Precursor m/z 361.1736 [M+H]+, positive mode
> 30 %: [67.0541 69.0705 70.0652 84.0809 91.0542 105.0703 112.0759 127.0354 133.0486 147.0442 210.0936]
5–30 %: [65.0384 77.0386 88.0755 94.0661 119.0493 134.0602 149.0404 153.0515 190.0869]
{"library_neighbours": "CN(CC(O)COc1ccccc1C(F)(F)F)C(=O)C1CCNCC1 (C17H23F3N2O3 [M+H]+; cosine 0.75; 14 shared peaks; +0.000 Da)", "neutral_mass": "360.1661", "candidate_formulas": "C17H23F3N2O3 (+0.7 ppm), C12H21FN8O4 (-1.8 ppm), C14H24N4O7 (+5.1 ppm), C15H31ClFO4P (+8.5 ppm); 68 CHNOPSFCl formulas within 10 ppm", "formula": "C17H23F3N2O3", "fragments": "127.0354 C7H5F2+, 112.0759 C6H10NO+, 84.0809 C5H10N+, 70.0652 C4H8N+, 67.0541 C5H7+", "smiles": "CN(CC(O)COc1ccccc1C(F)(F)F)C(=O)C1CCC(N)C1", "name": "3-amino-N-{2-hydroxy-3-[2-(trifluoromethyl)phenoxy]propyl}-N-methylcyclopentane-1-carboxamide", "instrument": "Bruker timsTOF Pro 2", "collision_energy": "60 eV", "ccs": "179.6"}
